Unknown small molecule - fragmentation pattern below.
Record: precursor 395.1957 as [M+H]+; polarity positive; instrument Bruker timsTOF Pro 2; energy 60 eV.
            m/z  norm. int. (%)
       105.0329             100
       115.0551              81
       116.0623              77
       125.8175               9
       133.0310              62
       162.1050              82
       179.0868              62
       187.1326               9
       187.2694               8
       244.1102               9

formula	C23H26N2O4
smiles	COc1cc2c(cc1OC)CCN(C(=O)c1cccc(C(=O)NC3CC3)c1)CC2
